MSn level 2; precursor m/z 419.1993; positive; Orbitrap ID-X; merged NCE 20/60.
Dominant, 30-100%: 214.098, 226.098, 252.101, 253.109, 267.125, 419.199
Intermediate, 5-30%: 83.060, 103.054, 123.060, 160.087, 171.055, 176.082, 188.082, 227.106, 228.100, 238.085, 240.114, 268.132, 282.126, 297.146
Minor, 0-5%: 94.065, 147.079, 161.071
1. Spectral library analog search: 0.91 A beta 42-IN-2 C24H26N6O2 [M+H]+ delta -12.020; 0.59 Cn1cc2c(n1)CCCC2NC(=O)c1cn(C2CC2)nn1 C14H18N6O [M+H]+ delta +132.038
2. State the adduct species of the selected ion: [M+H]+
3. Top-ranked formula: C23H23FN6O
4. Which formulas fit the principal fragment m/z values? 226.098 C13H12N3O+; 176.082 C9H10N3O+; 123.060 C8H8F+
5. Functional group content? methoxy, benzene ring, pyridine, imidazole, aryl fluoride
6. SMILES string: COc1nc(-c2cc(C)c(NC(C)c3ccc(F)cc3)nn2)ccc1-n1cnc(C)c1
